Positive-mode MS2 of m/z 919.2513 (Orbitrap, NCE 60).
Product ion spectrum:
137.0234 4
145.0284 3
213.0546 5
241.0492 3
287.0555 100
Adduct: [M]+. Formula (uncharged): C42H47O23+. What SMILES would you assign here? COc1cc(C=CC(=O)OCC2OC(OCC3OC(Oc4cc5c(O)cc(O)cc5[o+]c4-c4ccc(O)c(O)c4)C(OC4OCC(O)C(O)C4O)C(O)C3O)C(O)C(O)C2O)ccc1O. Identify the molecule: Cyanidin 3-xylosyl(feruloylglucosyl)galactoside.
